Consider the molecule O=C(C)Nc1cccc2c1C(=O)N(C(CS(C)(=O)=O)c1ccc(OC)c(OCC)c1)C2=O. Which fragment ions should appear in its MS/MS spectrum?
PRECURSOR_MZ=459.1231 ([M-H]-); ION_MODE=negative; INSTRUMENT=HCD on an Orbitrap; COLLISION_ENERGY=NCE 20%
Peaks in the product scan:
MAJOR (over 30%): 78.9851; 203.0447; 459.1209 | MODERATE (5 to 30%): 63.9618; 202.0495; 441.1107 | MINOR (up to 5%): 379.1273; 395.1587
